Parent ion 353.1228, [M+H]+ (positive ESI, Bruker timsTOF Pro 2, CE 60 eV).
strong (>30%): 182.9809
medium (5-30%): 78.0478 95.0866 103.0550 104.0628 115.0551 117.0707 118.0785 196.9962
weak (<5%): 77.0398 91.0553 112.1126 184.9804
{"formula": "C17H25BrN2O", "groups": "amide, primary amine, benzene ring, aryl bromide", "smiles": "Cc1ccc(CCC(=O)NC(CN)C2CCCC2)c(Br)c1"}
